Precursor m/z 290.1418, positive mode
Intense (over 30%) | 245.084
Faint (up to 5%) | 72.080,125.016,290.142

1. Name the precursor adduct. [M+H]+
2. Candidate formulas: C16H20ClN3 (-0.2 ppm), C6H18ClF2N9 (+1.2 ppm), C12H21FN3O2P (-3.5 ppm), C14H24FNS2 (+3.8 ppm); 9 CHNOPSFCl formulas within 5 ppm
3. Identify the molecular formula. C16H20ClN3
4. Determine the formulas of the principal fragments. 245.084 C14H14ClN2+
5. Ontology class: Benzene and substituted derivatives / Benzylamines
6. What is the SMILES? c1(Cl)ccc(CN(CCN(C)C)c2ccccn2)cc1
7. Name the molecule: Chloropyramine
8. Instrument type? Orbitrap ID-X
9. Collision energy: NCE 20%
